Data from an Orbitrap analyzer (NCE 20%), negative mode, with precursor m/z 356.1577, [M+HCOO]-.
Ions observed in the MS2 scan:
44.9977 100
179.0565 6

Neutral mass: 311.1594. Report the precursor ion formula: C14H22N5O6-. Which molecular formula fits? C13H21N5O4. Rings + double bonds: 6. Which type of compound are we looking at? Organoheterocyclic compounds > Imidazopyrimidines > Purines and purine derivatives. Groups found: alcohol; tertiary amine; imidazole; pyrimidine. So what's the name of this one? Xanthinol. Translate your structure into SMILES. CN(CCO)CC(O)Cn1cnc2c1c(=O)n(C)c(=O)n2C.
